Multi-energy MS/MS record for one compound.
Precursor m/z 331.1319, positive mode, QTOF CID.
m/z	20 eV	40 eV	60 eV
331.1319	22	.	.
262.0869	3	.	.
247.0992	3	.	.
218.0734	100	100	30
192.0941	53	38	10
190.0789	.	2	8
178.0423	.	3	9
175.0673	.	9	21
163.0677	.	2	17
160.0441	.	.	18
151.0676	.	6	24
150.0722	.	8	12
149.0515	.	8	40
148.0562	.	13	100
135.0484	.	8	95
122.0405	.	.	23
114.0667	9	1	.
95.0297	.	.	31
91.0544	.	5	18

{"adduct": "[M+H]+", "formula": "C15H15FN6O2", "smiles": "Cc1nc(CNC(=O)Nc2cc(C)n(-c3cccc(F)c3)n2)no1"}
